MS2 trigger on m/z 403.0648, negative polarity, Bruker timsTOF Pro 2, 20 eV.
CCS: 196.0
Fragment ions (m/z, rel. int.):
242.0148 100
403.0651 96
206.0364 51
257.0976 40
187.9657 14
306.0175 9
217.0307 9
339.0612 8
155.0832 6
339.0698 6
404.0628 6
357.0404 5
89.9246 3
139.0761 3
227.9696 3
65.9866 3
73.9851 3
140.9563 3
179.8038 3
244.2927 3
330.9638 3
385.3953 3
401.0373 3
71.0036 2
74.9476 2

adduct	[M-H]-
neutral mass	404.0728
precursor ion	C17H21Cl2N2O3S-
fragments	257.0976 C11H17N2O3S-; 242.0148 C11H10Cl2NO-; 206.0364 C11H9ClNO-; 187.9657 C7H4Cl2NO-; 73.9851 C2H2OS-
formula	C17H22Cl2N2O3S
rdbe	7
groups	amide, benzene ring, pyrrolidine, aryl chloride
smiles	CC(CCS(C)=O)NC(=O)C1CCCN1C(=O)c1cc(Cl)cc(Cl)c1
